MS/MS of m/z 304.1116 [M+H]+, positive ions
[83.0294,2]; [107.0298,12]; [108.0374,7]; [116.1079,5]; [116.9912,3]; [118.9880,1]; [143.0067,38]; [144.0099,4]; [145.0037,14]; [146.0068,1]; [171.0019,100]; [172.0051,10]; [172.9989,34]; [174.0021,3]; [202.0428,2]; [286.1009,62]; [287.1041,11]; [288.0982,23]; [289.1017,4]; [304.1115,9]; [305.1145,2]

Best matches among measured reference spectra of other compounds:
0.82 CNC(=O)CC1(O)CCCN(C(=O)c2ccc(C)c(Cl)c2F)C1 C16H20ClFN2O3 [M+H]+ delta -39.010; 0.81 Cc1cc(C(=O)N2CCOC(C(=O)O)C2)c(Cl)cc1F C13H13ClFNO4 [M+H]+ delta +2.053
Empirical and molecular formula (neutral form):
C14H19ClFNO3
Major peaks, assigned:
286.1009 C14H18ClFNO2+, 171.0019 C8H5ClFO+, 143.0067 C7H5ClF+, 116.1079 C6H14NO+, 108.0374 C7H5F+, 107.0298 C7H4F+
What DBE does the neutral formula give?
5
Can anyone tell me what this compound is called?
2-chloro-4-fluoro-N-[3-hydroxy-2-(hydroxymethyl)-2-methylpropyl]-N,5-dimethylbenzamide
In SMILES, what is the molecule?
c1(Cl)cc(F)c(C)cc1C(=O)N(C)CC(C)(CO)CO
Instrument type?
Bruker timsTOF Pro 2
Which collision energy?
stepped 20/40/60 eV
CCS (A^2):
164.6
